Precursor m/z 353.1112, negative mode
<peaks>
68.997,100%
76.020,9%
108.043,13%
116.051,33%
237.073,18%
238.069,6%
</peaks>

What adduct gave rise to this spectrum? [M-H]-
What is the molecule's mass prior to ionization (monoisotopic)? 354.1191
Suggest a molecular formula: C17H17F3N2O3
Propose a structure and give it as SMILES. COc1ccc(C(=O)NCc2ccc(COCC(F)(F)F)cc2)cn1
Identify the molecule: 6-methoxy-N-({4-[(2,2,2-trifluoroethoxy)methyl]phenyl}methyl)pyridine-3-carboxamide
Instrument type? Bruker timsTOF Pro 2
Collision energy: 60 eV
CCS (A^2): 190.2
